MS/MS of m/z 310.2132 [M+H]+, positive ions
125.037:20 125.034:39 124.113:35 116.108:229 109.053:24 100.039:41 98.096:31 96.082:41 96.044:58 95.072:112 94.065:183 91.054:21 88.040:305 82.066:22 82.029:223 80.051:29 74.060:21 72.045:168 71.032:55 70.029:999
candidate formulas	C16H27N3O3 (+2.2 ppm), C15H32ClNO3 (-3.7 ppm), C10H28N7O2P (+5.5 ppm), C14H24FN7 (-5.8 ppm), C13H31N3O3S (-8.7 ppm); 14 CHNOPSFCl formulas within 10 ppm
formula	C16H27N3O3
smiles	CCC(CC)c1cc(CNC(=O)N2CCOCC2CC)on1
instrument	Bruker timsTOF Pro 2
collision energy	60 eV
ccs	181.0
